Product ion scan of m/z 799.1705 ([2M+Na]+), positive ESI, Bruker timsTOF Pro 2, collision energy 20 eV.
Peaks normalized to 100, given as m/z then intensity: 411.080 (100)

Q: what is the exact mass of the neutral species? 388.0902. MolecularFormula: C19H15ClF2N4O. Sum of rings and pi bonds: 13.
